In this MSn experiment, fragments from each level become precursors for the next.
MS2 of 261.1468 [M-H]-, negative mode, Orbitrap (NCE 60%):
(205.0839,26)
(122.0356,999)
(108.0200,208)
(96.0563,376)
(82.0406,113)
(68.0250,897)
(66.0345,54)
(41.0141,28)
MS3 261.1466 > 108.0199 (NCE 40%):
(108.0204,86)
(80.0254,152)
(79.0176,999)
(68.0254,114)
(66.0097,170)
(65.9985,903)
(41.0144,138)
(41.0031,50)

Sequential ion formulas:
C12H17N6O- -(C8H15N3)-> C4H2N3O-
formula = C12H18N6O
smiles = N(C(=O)Cn1cncn1)c1cc(C)nn1C(C)(C)C
